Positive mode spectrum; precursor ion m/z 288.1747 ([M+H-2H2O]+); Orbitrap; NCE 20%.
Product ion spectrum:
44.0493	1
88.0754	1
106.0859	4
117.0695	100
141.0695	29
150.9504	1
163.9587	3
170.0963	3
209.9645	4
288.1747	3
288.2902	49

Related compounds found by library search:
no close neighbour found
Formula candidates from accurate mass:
C21H25NO2 (+0.1 ppm), C13H29N3O4S (+2.1 ppm), C16H28F3NS (-2.8 ppm), C15H31Cl2N3 (-2.9 ppm), C14H22FN7O (+4.8 ppm); 12 CHNOPSFCl formulas within 5 ppm
What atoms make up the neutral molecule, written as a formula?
C21H25NO2
